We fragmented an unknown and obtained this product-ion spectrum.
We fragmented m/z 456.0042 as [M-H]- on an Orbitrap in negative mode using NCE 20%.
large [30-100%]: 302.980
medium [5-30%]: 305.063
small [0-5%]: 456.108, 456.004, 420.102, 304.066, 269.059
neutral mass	457.0129
precursor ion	C17H19BrN3O3S2-
fragments	302.980 C10H12BrN2O2S-
formula	C17H20BrN3O3S2
rdbe	9
groups	sulfonamide, urea, benzene ring, piperazine, thiophene, aryl bromide
smiles	C1CN(C(=O)NC(C)c2cccs2)CCN1S(=O)(=O)c1cccc(Br)c1
